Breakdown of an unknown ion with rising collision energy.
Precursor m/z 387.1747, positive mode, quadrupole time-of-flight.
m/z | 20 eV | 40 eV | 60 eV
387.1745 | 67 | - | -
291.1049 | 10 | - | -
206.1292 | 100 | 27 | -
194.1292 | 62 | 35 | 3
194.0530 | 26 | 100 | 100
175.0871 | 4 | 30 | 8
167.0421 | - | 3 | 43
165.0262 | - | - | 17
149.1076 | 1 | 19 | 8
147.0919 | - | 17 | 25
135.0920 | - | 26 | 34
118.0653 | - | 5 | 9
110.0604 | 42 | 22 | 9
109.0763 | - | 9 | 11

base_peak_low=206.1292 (C11H16N3O+); base_peak_high=194.0530 (C9H6F2N3+)
ADDUCT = [M+H]+
FORMULA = C19H20F2N6O
SMILES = Cc1c(C2C(CNc3ncnc4cc(F)c(F)cc34)CC(=O)N2C)cnn1C
